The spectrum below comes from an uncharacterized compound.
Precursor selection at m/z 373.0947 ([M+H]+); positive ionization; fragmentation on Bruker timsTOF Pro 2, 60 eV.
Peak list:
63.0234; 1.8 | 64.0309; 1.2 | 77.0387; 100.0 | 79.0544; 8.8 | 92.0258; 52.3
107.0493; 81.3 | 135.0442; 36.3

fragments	135.0442 C8H7O2+; 107.0493 C7H7O+; 79.0544 C6H7+; 77.0387 C6H5+
diagnostic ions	135.0442 = methylenedioxybenzyl or methoxybenzoyl, 77.0387 = phenyl
formula	C15H15F3N4O2S
rdbe	9
name	1-(3-methoxybenzoyl)-4-[3-(trifluoromethyl)-1,2,4-thiadiazol-5-yl]piperazine
smiles	COc1cccc(C(=O)N2CCN(c3nc(C(F)(F)F)ns3)CC2)c1
